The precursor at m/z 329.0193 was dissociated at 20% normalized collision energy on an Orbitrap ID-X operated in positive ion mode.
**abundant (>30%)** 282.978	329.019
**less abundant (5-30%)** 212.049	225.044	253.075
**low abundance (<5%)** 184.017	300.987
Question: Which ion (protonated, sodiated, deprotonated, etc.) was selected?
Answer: [M+H]+
Question: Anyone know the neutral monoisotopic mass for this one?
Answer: 328.0122
Question: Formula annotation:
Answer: C11H12N4O2S3
Question: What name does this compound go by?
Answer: ethyl 2-(methylsulfanyl)-4-[(5-methyl-1,3,4-thiadiazol-2-yl)sulfanyl]-5-pyrimidinecarboxylate
Question: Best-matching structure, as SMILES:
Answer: C(=O)(OCC)c1cnc(SC)nc1Sc1nnc(C)s1
